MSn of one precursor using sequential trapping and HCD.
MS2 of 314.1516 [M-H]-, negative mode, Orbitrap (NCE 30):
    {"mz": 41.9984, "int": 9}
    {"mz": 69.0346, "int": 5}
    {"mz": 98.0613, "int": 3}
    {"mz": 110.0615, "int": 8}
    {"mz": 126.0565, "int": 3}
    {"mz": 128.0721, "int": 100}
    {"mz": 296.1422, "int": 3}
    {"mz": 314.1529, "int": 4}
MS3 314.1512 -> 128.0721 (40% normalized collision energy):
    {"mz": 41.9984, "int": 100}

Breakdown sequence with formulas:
C17H20N3O3- -(C11H10N2O)-> C6H10NO2-
{"formula": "C17H21N3O3", "smiles": "COc1ccc2ccc(NCC3(C(N)=O)CCOCC3)nc2c1"}
